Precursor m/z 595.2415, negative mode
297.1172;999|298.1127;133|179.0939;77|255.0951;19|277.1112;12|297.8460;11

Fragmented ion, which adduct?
[2M-H]-
Empirical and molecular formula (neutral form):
C13H16F2N4O2
Major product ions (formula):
297.1172 C13H15F2N4O2-; 179.0939 C8H11N4O-
Elucidated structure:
Nc1nc(O)cc(C2CCN(C(=O)C3CC(F)(F)C3)C2)n1
Instrument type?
Bruker timsTOF Pro 2
Energy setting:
40 eV
Collision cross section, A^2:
261.5
